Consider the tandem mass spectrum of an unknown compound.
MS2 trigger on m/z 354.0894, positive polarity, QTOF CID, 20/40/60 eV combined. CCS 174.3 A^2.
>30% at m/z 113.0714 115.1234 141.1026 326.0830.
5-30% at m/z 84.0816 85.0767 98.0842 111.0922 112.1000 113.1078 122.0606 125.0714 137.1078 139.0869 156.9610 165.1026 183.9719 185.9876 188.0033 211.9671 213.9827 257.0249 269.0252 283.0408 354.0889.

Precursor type [M+H]+; M(neutral) = 354.0894 - 1.0073 = 353.0821 Da.
For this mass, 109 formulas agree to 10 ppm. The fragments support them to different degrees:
C9H14F2N7O4P +2.3 ppm, 100%
C15H17Cl2N5O +3.1 ppm, 100%
C14H17ClN5O2P +3.6 ppm, 100%
Fragment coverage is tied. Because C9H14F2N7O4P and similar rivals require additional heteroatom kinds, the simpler C15H17Cl2N5O is chosen (+3.1 ppm; RDBE 9).
Formulas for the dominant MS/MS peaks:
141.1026 C7H13N2O+, loss of C8H5Cl2N3
139.0869 C7H11N2O+, loss of C8H7Cl2N3
115.1234 C6H15N2+, loss of C9H3Cl2N3O
113.1078 C6H13N2+, loss of C9H5Cl2N3O
113.0714 C5H9N2O+, loss of C10H9Cl2N3
112.1000 C6H12N2+, loss of C9H6Cl2N3O
84.0816 C5H10N+, loss of C10H8Cl2N4O
Identified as CN1CCCN(C(=O)c2cnnn2-c2c(Cl)cccc2Cl)CC1 (molecular formula C15H17Cl2N5O).
